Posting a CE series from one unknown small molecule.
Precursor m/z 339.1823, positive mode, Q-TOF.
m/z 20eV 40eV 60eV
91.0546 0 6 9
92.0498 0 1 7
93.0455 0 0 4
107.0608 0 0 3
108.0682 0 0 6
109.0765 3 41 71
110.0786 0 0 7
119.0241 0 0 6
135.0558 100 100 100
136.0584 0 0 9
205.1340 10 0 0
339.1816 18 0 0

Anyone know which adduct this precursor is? [M+H]+. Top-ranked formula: C19H22N4O2. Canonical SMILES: c1cc(NC(=O)NCC2CC(=O)N(Cc3ccccc3)C2)cc(C)n1.
